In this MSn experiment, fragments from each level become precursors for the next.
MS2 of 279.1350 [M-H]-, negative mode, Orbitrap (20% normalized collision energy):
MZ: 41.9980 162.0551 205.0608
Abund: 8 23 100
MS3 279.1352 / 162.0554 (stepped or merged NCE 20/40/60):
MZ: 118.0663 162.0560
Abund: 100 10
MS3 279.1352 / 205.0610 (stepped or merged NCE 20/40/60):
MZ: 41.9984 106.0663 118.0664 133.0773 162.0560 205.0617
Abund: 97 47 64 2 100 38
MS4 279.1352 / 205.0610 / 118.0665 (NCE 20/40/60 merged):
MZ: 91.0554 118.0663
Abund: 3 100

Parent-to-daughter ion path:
C14H19N2O4-, minus C5H11NO2 gives C9H8NO2-
C14H19N2O4-, minus C4H10O gives C10H9N2O3-, minus C2HNO3 gives C8H8N-
Identify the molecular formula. C14H20N2O4. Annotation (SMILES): CC(C)(C)OC(=O)NC(Cc1cccc(N)c1)C(=O)O.
